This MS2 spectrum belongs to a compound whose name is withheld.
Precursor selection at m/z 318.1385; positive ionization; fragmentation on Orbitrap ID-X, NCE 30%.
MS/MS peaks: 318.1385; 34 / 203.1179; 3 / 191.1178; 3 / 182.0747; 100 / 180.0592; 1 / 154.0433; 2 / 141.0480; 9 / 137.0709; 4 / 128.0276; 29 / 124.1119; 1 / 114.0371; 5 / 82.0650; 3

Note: [M+H]+ assumed; M = 318.1385 - 1.0073 = 317.1312 Da.
How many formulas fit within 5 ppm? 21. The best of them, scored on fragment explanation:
C15H19N5OS +0.6 ppm, 100%
C13H21FN3O3P +2.4 ppm, 97%
C12H20FN5O2S -3.0 ppm, 100%
C13H24N3O2PS -4.6 ppm, 100%
Fragment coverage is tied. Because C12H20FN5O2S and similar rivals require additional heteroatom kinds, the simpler C15H19N5OS is chosen (+0.6 ppm; RDBE 9).
What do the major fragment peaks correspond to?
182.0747 C8H12N3S+, loss of C7H8N2O
141.0480 C6H9N2S+, loss of C9H11N3O
137.0709 C7H9N2O+, loss of C8H11N3S
128.0276 C4H6N3S+, loss of C11H14N2O
Cleavage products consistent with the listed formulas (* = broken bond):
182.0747 *CC1CCN(c2nc(C)ns2)C1
137.0709 *Oc1ccc(C2CC2)nn1
Match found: C15H19N5OS / Cc1nsc(N2CCC(COc3ccc(C4CC4)nn3)C2)n1
